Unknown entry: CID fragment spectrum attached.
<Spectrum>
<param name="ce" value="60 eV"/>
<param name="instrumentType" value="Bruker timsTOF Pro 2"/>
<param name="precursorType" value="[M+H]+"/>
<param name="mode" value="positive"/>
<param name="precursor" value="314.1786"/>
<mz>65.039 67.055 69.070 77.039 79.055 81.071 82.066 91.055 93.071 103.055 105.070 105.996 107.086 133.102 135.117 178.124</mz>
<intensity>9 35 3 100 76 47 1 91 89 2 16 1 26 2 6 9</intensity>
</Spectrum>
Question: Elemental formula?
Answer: C16H27NO3S
Question: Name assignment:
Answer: 2-(2-methylpropanesulfonyl)-N-{tricyclo[5.2.1.0,2,6]decan-8-yl}acetamide
Question: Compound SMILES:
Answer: CC(C)CS(=O)(=O)CC(=O)NC1CC2CC1C1CCCC21
